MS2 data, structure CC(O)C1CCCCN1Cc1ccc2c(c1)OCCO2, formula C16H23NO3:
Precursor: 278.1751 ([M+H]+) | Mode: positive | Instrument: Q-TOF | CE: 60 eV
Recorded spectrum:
strong (>30%): 77.0389 [C6H5+] 105.0343 [C7H5O+] 123.0448 [C7H7O2+] 149.0605 [C9H9O2+]
medium (5-30%): 91.0547 [C7H7+] 93.0705 [C7H9+] 103.0545 [C8H7+] 121.0654 [C8H9O+] 131.0499 [C9H7O+]
weak (<5%): 95.0491 [C6H7O+]
